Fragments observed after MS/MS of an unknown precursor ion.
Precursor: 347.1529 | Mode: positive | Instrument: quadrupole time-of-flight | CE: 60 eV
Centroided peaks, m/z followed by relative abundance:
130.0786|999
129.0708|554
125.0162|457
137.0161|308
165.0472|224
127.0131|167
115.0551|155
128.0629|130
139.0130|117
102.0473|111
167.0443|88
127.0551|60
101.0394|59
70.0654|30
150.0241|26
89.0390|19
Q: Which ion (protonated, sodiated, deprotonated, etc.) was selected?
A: [M+H]+
Q: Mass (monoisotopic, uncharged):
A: 346.1448
Q: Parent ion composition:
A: C19H24ClN2O2+
Q: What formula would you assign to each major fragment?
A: 165.0472 C10H10Cl+; 137.0161 C8H6Cl+; 130.0786 C10H10+; 129.0708 C10H9+; 128.0629 C10H8+; 125.0162 C7H6Cl+; 115.0551 C9H7+; 102.0473 C8H6+
Q: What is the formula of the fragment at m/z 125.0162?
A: C7H6Cl+
Q: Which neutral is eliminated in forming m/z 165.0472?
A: C9H14N2O2
Q: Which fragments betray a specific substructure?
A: 125.0162 = chlorobenzyl, 70.0654 = pyrrolinium (proline/pyrrolidine immonium)
Q: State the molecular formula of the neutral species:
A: C19H23ClN2O2
Q: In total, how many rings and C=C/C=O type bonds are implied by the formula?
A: 9
Q: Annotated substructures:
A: amide, benzene ring, pyrrolidine, aryl chloride
Q: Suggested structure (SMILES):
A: C1CCN(C(=O)C2(c3cccc(Cl)c3)CCC2)C1C(=O)NC1CC1
